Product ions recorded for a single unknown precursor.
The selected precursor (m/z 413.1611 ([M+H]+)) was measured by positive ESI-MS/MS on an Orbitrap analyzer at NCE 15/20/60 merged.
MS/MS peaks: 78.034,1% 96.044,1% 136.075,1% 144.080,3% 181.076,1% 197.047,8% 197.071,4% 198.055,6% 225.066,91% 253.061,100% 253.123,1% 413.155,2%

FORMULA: C24H20N4O3
GROUPS: amide, lactam, benzene ring, pyridine, indole
SMILES: O=C(CN1C(=O)c2cccnc2Oc2ccccc21)NCCc1c[nH]c2ccccc12
NAME: N-[2-(1H-indol-3-yl)ethyl]-2-(5-oxopyrido[2,3-b][1,5]benzoxazepin-6(5H)-yl)acetamide
